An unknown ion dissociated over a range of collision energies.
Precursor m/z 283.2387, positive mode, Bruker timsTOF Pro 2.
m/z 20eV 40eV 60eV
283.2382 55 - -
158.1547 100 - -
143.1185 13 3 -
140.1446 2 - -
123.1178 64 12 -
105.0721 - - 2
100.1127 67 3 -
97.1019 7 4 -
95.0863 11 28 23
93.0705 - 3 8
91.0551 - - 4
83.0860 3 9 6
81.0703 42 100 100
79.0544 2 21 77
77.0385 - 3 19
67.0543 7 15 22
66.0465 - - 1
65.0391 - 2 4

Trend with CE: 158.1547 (C9H20NO+) dominant early, 81.0703 (C6H9+) dominant late.
Adduct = [M+H]+
Fragments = 158.1547 C9H20NO+, 143.1185 C7H15N2O+, 123.1178 C9H15+, 100.1127 C6H14N+, 95.0863 C7H11+, 81.0703 C6H9+, 79.0544 C6H7+, 67.0543 C5H7+
Formula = C16H30N2O2
Smiles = CC(CCO)C1(CNC(=O)NC2CCCCC2)CCC1
